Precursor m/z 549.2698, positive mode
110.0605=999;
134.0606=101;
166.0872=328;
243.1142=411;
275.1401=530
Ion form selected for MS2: [2M+H]+. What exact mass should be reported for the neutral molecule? 274.1317. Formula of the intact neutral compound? C15H18N2O3. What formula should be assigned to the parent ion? C30H37N4O6+. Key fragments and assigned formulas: 275.1401 C15H19N2O3+; 243.1142 C14H15N2O2+; 166.0872 C9H12NO2+; 134.0606 C8H8NO+; 110.0605 C6H8NO+. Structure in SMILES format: C(Nc1ccc(C(=O)OC)cc1C)c1c(C)noc1C. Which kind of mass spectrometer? Bruker timsTOF Pro 2. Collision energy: 40 eV.
